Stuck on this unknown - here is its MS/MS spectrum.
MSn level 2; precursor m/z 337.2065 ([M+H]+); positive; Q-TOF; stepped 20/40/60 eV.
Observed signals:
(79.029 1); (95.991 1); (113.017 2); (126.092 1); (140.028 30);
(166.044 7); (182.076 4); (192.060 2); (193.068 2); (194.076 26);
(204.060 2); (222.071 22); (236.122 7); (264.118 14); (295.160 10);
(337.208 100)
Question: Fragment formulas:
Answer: 295.160 C14H23N4OS+; 264.118 C13H18N3OS+; 222.071 C10H12N3OS+; 194.076 C9H12N3S+; 140.028 C5H6N3S+
Question: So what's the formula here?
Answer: C17H28N4OS
Question: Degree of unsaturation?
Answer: 6
Question: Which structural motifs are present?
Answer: amide; aniline nitrogen; thioether; piperidine
Question: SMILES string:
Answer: C(=O)(C1CCN(c2ccc(SC(C)C)nn2)CC1)N(C)C(C)C
Question: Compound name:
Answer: N-methyl-N-(propan-2-yl)-1-[6-(propan-2-ylsulfanyl)pyridazin-3-yl]piperidine-4-carboxamide
